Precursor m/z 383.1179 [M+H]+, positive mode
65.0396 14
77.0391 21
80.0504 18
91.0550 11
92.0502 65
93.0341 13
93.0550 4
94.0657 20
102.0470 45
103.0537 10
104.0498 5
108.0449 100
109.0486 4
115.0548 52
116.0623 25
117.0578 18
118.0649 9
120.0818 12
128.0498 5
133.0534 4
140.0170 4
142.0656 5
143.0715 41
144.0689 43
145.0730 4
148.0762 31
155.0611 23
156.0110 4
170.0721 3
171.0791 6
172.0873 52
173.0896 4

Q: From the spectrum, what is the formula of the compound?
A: C19H18N4O3S
Q: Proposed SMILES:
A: c1cc(NS(=O)(=O)c2ccc(NC(=O)CC)cc2)nnc1-c1ccccc1
Q: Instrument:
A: Bruker timsTOF Pro 2
Q: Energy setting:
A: 60 eV
Q: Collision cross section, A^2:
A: 199.6
